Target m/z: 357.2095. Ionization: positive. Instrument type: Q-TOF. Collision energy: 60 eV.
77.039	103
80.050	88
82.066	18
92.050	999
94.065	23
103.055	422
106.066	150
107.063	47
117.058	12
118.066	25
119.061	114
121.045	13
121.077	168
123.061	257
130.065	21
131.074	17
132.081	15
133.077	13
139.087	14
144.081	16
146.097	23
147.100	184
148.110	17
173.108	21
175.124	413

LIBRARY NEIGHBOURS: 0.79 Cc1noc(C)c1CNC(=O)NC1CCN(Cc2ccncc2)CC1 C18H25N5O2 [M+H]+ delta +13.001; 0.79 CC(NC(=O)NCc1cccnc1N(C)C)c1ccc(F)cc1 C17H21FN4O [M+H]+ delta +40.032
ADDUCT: [M+H]+
NEUTRAL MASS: 356.2012
FORMULA: C20H25FN4O
PRECURSOR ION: C20H26FN4O+
RDBE: 10
SMILES: CC(NC(=O)NC1CCN(Cc2ccncc2)CC1)c1ccccc1F
